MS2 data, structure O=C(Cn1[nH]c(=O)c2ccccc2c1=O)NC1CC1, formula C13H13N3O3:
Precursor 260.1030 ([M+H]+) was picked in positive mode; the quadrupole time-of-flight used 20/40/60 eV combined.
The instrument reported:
(203.0455 100) / (130.0300 52) / (102.0333 23) / (175.0491 18) / (75.0216 2)
Ion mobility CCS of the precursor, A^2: 156.4
